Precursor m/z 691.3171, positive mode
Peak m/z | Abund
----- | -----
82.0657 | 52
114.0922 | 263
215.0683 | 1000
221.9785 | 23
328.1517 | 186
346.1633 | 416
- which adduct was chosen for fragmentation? [2M+H]+
- Candidate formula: C17H22F3NO3
- Formula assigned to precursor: C34H45F6N2O6+
- 2D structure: COC1CC(CO)N(C(=O)c2ccc(C(C)(C)C(F)(F)F)cc2)C1
- Instrument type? Bruker timsTOF Pro 2
- Collision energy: 60 eV
- CCS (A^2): 249.0
